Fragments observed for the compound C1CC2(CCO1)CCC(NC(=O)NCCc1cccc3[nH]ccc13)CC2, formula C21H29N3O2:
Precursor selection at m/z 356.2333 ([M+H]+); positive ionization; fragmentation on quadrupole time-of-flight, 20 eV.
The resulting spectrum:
peakList = [(144.082,803,"C10H10N+"),(153.128,31,"C10H17O+"),(161.108,1000,"C10H13N2+"),(170.155,350,"C10H20NO+"),(187.087,35,"C11H11N2O+"),(356.234,365,"C21H30N3O2+")]
Collision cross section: 190.9
